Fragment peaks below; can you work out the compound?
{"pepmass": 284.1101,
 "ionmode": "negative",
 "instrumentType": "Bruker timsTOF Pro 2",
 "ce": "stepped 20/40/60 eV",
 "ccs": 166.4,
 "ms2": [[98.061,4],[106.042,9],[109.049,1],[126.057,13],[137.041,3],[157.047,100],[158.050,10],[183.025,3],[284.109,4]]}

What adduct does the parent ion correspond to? [M-H]-. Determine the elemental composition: C14H17F2NO3. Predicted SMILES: O=C(Cc1ccc(OC(F)F)cc1)NCC1(O)CCC1.
